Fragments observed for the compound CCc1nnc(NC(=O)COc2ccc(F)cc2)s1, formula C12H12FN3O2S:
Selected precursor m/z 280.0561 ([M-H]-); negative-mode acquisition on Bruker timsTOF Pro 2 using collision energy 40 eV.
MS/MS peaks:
  111.026 [100] "C6H4FO-"
  193.043 [52]
  135.037 [45]
  151.021 [5] "C8H4FO2-"
  91.019 [4] "C6H3O-"
  82.017 [2]
